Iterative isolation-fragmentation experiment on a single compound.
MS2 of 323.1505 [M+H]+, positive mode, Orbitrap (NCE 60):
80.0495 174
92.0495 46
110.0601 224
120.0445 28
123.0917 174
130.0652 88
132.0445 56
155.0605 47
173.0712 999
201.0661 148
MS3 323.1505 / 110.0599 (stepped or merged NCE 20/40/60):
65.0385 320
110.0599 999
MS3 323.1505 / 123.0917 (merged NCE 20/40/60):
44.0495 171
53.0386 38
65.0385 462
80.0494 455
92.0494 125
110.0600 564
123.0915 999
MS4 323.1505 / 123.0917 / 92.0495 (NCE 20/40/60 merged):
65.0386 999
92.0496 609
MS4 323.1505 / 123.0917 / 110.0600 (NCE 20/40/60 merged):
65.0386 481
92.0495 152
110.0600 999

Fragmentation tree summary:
C18H19N4O2+, minus C11H8N2O2 gives C7H11N2+, minus CH5N gives C6H6N+
FORMULA: C18H18N4O2
SMILES: CN(Cc1ccccn1)C(=O)CCc1nc2ccccc2c(=O)[nH]1
NAME: N-methyl-3-(4-oxo-3,4-dihydroquinazolin-2-yl)-N-[(pyridin-2-yl)methyl]propanamide
